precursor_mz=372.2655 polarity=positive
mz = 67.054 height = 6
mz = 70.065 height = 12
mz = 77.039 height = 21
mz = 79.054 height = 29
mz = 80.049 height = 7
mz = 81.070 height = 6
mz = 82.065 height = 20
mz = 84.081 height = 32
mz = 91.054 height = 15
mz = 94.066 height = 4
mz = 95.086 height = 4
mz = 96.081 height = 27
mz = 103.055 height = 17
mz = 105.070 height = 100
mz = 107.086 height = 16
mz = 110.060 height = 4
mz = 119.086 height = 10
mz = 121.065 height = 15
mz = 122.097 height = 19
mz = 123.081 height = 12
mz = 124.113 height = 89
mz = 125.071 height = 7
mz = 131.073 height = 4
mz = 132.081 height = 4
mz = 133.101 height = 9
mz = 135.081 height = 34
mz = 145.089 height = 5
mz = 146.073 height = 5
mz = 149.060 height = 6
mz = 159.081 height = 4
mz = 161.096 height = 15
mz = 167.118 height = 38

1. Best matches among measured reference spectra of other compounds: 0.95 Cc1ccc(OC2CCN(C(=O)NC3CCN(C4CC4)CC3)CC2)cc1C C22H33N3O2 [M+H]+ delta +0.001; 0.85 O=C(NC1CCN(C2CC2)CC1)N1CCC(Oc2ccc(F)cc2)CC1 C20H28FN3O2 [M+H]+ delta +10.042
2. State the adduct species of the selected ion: [M+H]+
3. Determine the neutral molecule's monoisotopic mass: 371.2573
4. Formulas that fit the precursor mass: C15H33N9S (+0.7 ppm), C22H33N3O2 (+2.5 ppm), C17H34ClN7 (+4.9 ppm), C19H34F5N (-7.9 ppm); 22 CHNOPSFCl formulas within 10 ppm
5. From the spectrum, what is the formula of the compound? C22H33N3O2
6. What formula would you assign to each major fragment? 167.118 C9H15N2O+; 124.113 C8H14N+; 105.070 C8H9+
7. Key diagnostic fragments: 84.081 = tetrahydropyridinium (piperidine type), 77.039 = phenyl
8. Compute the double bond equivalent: 8
9. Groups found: tertiary amine, urea, benzene ring, piperidine
10. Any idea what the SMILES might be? Cc1ccc(C)c(OC2CCN(C(=O)NC3CCN(C4CC4)CC3)CC2)c1
11. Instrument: Bruker timsTOF Pro 2
12. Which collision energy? 60 eV
13. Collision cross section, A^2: 202.2
